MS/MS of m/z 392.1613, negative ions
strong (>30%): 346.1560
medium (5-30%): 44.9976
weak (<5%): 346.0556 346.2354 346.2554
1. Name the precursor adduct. [M+HCOO]-
2. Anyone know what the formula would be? C21H21N3O2
3. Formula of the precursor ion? C22H22N3O4-
4. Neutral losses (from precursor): CH2O2 (formic acid from the adduct) to 346.1560
5. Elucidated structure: c1ccc2c(C(=O)NCCCNC(=O)c3ccc(C)nc3)cccc2c1
6. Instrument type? Orbitrap ID-X
7. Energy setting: 15% (normalized)
